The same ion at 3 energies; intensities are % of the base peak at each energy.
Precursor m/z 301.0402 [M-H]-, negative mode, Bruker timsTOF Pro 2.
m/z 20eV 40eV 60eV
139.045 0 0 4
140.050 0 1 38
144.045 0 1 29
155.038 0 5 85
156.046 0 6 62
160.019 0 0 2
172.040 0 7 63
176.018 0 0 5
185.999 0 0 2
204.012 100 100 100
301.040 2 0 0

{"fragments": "204.012 C10H6NO2S-; 140.050 C10H6N-", "formula": "C13H10N4O3S", "smiles": "O=c1nc(CN2c3cccc4cccc(c34)S2(=O)=O)[nH][nH]1"}
